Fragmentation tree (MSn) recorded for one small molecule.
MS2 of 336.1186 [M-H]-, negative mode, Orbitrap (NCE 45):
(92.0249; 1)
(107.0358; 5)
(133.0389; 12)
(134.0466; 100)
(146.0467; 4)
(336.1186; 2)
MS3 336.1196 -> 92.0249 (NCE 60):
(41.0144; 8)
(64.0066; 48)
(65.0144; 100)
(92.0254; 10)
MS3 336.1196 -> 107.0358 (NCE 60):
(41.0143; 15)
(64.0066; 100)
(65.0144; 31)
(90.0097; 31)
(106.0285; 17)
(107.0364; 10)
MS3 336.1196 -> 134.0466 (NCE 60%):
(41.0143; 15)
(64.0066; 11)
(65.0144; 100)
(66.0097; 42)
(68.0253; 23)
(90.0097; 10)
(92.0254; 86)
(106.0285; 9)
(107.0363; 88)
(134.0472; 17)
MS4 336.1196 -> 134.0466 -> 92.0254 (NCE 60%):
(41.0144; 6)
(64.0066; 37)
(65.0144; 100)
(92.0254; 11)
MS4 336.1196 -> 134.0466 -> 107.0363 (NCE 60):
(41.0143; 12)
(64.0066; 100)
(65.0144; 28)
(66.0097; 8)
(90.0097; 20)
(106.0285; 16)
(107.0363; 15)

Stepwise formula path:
C14H13F3N7- -(C9H9F3N2)-> C5H4N5- -(CH2N2)-> C4H2N3-
C14H13F3N7- -(C9H9F3N2)-> C5H4N5- -(CHN)-> C4H3N4-
- Suggest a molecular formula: C14H14F3N7
- What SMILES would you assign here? FC(F)(F)c1nc(CNc2ncnc3nc[nH]c23)c2n1CCCC2
